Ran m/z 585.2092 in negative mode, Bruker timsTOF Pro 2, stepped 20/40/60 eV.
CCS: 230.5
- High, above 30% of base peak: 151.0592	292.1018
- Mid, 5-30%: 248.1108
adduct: [2M-H]-
formula: C15H19NO3S
groups: carboxylic acid; amide; pyrrolidine; thiophene
smiles: c1(C(=O)N2CCC(C(=O)O)C2)cc2c(s1)CCC(C)C2
